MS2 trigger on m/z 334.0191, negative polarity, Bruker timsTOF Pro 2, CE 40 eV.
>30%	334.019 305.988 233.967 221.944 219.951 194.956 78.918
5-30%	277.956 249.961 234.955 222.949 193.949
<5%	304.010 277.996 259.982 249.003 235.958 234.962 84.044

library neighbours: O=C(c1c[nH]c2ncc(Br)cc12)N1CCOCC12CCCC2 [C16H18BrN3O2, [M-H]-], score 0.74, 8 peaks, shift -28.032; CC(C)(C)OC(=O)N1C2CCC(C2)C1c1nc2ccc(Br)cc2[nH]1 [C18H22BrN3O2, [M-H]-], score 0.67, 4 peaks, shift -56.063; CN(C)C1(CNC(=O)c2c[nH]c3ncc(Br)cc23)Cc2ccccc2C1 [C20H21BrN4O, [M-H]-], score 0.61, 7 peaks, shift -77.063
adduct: [M-H]-
neutral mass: 335.0269
formula: C14H14BrN3O2
name: 4-{5-bromo-1H-pyrrolo[2,3-b]pyridine-3-carbonyl}-7-oxa-4-azaspiro[2.5]octane
smiles: O=C(c1c[nH]c2ncc(Br)cc12)N1CCOCC12CC2
